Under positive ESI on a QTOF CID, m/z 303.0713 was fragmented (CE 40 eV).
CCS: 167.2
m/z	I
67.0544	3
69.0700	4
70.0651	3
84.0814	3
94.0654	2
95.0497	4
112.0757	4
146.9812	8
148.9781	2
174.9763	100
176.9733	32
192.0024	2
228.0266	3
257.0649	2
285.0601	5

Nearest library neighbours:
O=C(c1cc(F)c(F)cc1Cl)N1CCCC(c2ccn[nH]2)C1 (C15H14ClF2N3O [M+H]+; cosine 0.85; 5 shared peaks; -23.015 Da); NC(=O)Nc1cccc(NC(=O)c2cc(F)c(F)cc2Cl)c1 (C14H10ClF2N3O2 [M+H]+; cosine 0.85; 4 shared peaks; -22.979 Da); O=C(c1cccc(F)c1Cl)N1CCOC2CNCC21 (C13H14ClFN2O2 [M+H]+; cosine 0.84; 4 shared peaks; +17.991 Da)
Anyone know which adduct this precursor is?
[M+H]+
Candidate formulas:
C13H13ClF2N2O2 (+2.2 ppm), C13H10N4O5 (-3.6 ppm), C16H12ClFN2O (+6.0 ppm), C10H11FN4O6 (-7.4 ppm); 58 CHNOPSFCl formulas within 10 ppm
Q: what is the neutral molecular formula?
C13H13ClF2N2O2
List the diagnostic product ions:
84.0814 = tetrahydropyridinium (piperidine type)
Molecular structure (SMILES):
O=C1CCCC(CNC(=O)c2cc(F)c(Cl)cc2F)N1
